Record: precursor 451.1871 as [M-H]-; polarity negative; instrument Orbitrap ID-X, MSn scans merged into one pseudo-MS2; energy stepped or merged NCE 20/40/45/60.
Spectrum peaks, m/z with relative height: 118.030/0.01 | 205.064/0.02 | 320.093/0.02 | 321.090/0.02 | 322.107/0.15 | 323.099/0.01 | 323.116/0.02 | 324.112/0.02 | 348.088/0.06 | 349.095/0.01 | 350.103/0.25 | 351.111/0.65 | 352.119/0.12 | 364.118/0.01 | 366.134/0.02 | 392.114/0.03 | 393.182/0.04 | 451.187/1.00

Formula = C26H24N6O2
Fragments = 393.182 C24H21N6-, 392.114 C23H14N5O2-, 352.119 C21H14N5O-, 350.103 C21H12N5O-, 322.107 C20H12N5-
Rdbe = 18
Groups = amide, aniline nitrogen, benzene ring, pyrazole, pyrimidine
Smiles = CC(C)NC(=O)COc1cccc(-c2nc(Nc3ccc4[nH]ncc4c3)c3ccccc3n2)c1
